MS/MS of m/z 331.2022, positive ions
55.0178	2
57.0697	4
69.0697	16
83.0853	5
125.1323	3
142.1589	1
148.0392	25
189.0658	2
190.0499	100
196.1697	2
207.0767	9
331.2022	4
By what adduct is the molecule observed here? [M+H]+
Which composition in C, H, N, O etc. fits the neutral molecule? C19H26N2O3
For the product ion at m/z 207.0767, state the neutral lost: C9H16
Which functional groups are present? amide; benzene ring
Top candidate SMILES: CC1CC(NC(=O)CCn2c(=O)oc3ccccc32)CC(C)(C)C1
Instrument: Orbitrap ID-X
Collision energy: NCE 30%
